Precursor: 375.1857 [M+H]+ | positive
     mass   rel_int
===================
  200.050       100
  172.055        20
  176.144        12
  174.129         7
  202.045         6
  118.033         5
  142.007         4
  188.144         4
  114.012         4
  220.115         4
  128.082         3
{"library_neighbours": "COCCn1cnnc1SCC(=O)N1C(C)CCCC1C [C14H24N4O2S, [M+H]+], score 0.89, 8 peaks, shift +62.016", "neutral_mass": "374.1776", "candidate_formulas": "C20H32Cl2O2 (+1.3 ppm), C17H20F2N8 (+1.4 ppm), C19H26N4O2S (+2.1 ppm), C21H27ClN2O2 (+6.2 ppm); 78 CHNOPSFCl formulas within 10 ppm", "formula": "C19H26N4O2S", "rdbe": "9", "groups": "amide, methoxy, thioether, benzene ring, piperidine", "smiles": "COCCn1cnnc1SCC(=O)N1CCC(Cc2ccccc2)CC1", "name": "1-(4-benzylpiperidin-1-yl)-2-{[4-(2-methoxyethyl)-4H-1,2,4-triazol-3-yl]sulfanyl}ethan-1-one", "instrument": "Bruker timsTOF Pro 2", "collision_energy": "40 eV", "ccs": "196.9"}
